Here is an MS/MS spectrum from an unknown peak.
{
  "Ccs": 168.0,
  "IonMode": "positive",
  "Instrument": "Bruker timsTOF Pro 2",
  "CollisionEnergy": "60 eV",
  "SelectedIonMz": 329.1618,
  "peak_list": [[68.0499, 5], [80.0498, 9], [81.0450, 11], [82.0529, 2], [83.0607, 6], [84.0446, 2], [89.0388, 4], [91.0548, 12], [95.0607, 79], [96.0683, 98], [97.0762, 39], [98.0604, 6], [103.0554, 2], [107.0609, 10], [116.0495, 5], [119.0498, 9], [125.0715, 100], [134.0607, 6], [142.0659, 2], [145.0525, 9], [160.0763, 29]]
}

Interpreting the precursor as [M+H]+ gives M = 329.1618 - 1.0073, i.e. 328.1545 Da.
42 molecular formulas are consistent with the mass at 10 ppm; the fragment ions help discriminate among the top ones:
C14H21FN4O4 -0.5 ppm, 99%
C17H20N4O3 +3.0 ppm, 98%
C11H21N8O2P +6.1 ppm, 99%
C10H17FN10O2 +7.7 ppm, 99%
Rather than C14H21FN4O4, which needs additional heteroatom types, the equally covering C17H20N4O3 is selected (+3.0 ppm, RDBE 10).
Breaking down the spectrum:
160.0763 C10H10NO+, loss of C7H11N3O2
125.0715 C6H9N2O+, loss of C11H12N2O2
97.0762 C5H9N2+, loss of C12H12N2O3
96.0683 C5H8N2+, loss of C12H13N2O3
95.0607 C5H7N2+, loss of C12H14N2O3
Fragment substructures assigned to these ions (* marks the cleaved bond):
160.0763 *C1CN(C)C(=O)c2ccccc21
125.0715 *C(CO)c1cnn(C)c1
97.0762 *C(*)c1cnn(C)c1
96.0683 *C(*)c1cnn(C)c1
All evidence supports C17H20N4O3 with the connectivity C1(C(=O)NC(CO)c2cnn(C)c2)CN(C)C(=O)c2ccccc21.
